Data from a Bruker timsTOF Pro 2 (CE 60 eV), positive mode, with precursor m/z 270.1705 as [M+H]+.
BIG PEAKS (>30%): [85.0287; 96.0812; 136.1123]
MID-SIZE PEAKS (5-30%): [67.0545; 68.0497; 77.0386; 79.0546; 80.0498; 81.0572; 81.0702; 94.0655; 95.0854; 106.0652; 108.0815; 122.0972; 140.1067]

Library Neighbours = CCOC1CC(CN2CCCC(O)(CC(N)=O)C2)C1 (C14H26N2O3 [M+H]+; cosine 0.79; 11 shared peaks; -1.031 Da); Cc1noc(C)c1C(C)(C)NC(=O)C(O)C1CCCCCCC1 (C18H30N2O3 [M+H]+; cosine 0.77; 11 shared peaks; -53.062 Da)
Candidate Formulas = C14H23NO4 (+1.9 ppm), C15H19N5 (-3.1 ppm), C15H24FNS (+7.0 ppm); 11 CHNOPSFCl formulas within 10 ppm
Formula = C14H23NO4
Precursor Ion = C14H24NO4+
Groups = carboxylic acid; amide; piperidine
Smiles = CCOC1CC1C(=O)N1CCCC(CCC(=O)O)C1
